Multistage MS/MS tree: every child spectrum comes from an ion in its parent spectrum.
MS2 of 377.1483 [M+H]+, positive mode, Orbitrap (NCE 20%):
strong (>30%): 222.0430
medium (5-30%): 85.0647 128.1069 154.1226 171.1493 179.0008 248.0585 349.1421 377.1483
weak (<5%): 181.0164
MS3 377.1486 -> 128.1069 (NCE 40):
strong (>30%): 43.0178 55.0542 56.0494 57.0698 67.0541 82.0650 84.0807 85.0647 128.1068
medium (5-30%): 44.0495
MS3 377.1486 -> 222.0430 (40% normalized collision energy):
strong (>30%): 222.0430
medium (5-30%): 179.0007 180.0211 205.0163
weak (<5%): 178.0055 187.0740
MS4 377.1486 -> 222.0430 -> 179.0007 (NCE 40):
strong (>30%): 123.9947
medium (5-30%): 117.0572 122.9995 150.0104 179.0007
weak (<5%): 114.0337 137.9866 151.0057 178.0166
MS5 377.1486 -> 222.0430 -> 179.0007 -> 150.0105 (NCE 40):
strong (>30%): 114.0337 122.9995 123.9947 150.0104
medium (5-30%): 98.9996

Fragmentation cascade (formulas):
C17H22ClN6O2+ -(C10H8ClN5O)-> C7H14NO+
FORMULA: C17H21ClN6O2
SMILES: O=C(c1cc(Cl)ccc1-n1cnnn1)N1CCN(CC2CCCO2)CC1
